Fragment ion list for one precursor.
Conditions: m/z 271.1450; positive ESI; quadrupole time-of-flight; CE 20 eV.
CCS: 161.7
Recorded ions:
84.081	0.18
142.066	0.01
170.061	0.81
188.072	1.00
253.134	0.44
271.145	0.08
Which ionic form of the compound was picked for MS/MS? [M+H]+. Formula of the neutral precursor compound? C16H18N2O2. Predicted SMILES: Cc1ccc2cccc(C(=O)N3CCCC3CO)c2n1.
